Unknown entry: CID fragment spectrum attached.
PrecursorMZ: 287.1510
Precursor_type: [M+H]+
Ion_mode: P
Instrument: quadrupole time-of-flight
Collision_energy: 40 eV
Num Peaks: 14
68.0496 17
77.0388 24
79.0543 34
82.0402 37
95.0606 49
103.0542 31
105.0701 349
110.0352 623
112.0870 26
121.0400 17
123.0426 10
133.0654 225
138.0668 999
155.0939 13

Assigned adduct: [M+H]+. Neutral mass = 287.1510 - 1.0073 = 286.1437 Da.
formula_candidates=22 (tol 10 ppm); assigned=C15H18N4O2; error=+2.6 ppm; rdbe=9
Candidate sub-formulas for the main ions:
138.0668 C6H8N3O+, loss of C9H11NO
133.0654 C9H9O+, loss of C6H10N4O
110.0352 C4H4N3O+, loss of C11H15NO
105.0701 C8H9+, loss of C7H10N4O2
103.0542 C8H7+, loss of C7H12N4O2
95.0606 C5H7N2+, loss of C10H12N2O2
82.0402 C3H4N3+, loss of C12H15NO2
79.0543 C6H7+, loss of C9H12N4O2
Fragment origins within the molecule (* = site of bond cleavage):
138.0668 *C(=O)Nc1cnn(CC)c1
133.0654 *C1CCOc2ccccc21
110.0352 *C(=O)Nc1cnn(*)c1
95.0606 *c1cnn(CC)c1
Note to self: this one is c1cccc2c1OCCC2NC(=O)Nc1cnn(CC)c1, C15H18N4O2.
